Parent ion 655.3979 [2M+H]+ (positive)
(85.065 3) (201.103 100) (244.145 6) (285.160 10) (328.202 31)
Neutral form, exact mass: 327.1947. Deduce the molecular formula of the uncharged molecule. C19H25N3O2. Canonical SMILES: NCCCn1ccc2cc(C(=O)N3CCOCC34CCC4)ccc21. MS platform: Bruker timsTOF Pro 2. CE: 60 eV. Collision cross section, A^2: 257.5.
